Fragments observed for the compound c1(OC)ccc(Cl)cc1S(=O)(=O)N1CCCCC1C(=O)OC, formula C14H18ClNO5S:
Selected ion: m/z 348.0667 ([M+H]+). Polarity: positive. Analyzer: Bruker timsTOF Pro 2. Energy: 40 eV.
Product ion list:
77.039 71 C6H5+
111.000 83 C6H4Cl+
113.016 98 C6H6Cl+
141.011 29 C7H6ClO+
157.006 48
204.972 100 C7H6ClO3S+
CCS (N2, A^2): 169.5
